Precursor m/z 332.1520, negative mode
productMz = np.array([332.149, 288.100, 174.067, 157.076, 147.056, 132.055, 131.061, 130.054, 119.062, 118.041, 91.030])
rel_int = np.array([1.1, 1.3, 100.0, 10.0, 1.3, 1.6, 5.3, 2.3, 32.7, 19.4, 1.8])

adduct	[M-H]-
neutral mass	333.1590
candidate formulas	C19H19N5O (+0.9 ppm), C15H24FNO6 (+1.5 ppm), C18H24ClN3O (-4.5 ppm); 35 CHNOPSFCl formulas within 10 ppm
formula	C19H19N5O
smiles	C#CCNC(=O)c1ccc(NCCCc2nc3ccccc3[nH]2)nc1
name	6-{[3-(1H-1,3-benzodiazol-2-yl)propyl]amino}-N-(prop-2-yn-1-yl)pyridine-3-carboxamide
instrument	Bruker timsTOF Pro 2
collision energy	40 eV
ccs	189.0
